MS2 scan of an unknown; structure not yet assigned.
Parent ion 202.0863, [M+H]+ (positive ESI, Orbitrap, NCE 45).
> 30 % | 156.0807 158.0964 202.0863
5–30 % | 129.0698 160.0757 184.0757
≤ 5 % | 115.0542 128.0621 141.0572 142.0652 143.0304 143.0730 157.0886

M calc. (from [M+H]+): 202.0863 - 1.0073 = 201.0790 Da
5 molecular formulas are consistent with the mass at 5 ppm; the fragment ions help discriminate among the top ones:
C12H11NO2 +0.2 ppm, 99%
C4H13ClFN5O -1.2 ppm, 9%
C5H11N7S -3.2 ppm, 0%
C7H14F3NS -4.4 ppm, 0%
C7H12ClN5 +4.5 ppm, 0%
For C12H11NO2, m/z 156.0807 corresponds to C11H10N+; C4H13ClFN5O offers no such fragment.
We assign C12H11NO2, which fits the MS/MS peaks best (+0.2 ppm; RDBE = 8).
Fragments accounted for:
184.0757 C12H10NO+, loss of water (H2O)
160.0757 C10H10NO+, loss of C2H2O
158.0964 C11H12N+, loss of carbon dioxide (CO2)
157.0886 C11H11N+, loss of CHO2
156.0807 C11H10N+, loss of formic acid (or H2O + CO) (CH2O2)
Explained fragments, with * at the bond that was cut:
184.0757 *C(=O)c1cc2ccc(C)cc2nc1C
158.0964 *c1cc2ccc(C)cc2nc1C
157.0886 *c1cc2ccc(C)cc2nc1C
156.0807 *c1cc2ccc(C)cc2nc1C
Result: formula C12H11NO2, SMILES C(=O)(O)c1cc2ccc(C)cc2nc1C
